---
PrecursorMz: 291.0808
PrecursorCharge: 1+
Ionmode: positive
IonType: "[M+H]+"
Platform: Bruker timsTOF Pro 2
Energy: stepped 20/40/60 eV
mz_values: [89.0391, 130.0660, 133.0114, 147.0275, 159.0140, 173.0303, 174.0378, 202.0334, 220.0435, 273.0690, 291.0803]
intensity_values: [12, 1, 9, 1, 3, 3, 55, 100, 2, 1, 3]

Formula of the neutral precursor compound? C14H14N2O3S
Report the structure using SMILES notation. Cc1nc(-c2cccc(C(=O)NCCC(=O)O)c2)cs1
